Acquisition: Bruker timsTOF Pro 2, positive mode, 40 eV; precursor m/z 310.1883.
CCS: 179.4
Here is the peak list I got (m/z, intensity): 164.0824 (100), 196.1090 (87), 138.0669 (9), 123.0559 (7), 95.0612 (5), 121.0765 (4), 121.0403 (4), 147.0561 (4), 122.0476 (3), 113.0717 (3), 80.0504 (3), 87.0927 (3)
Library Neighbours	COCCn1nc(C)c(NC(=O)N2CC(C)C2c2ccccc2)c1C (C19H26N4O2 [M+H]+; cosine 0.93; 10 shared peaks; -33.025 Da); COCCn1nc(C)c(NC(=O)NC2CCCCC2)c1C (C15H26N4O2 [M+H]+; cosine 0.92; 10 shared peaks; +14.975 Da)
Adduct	[M+H]+
Formula	C14H23N5O3
Rdbe	6
Groups	lactam, methoxy, urea, piperazine, pyrazole
Smiles	COCCn1nc(C)c(NC(=O)N2CCNC(=O)C2C)c1C
